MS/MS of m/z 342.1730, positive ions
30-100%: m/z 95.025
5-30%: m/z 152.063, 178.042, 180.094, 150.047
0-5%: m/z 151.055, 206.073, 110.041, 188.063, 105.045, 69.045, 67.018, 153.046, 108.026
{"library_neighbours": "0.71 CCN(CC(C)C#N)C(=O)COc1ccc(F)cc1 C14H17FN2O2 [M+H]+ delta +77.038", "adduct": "[M+H]+", "formula": "C18H20FN5O", "fragments": "180.094 C9H11FN3+, 178.042 C8H5FN3O+, 152.063 C7H7FN3+, 150.047 C7H5FN3+, 95.025 C4H3N2O+", "groups": "amide, benzene ring, imidazole, pyrazole, aryl fluoride", "smiles": "CCn1c(NC(=O)c2ccnn2C2CCCC2)nc2ccc(F)cc21", "instrument": "Bruker timsTOF Pro 2", "collision_energy": "60 eV", "ccs": "185.7"}
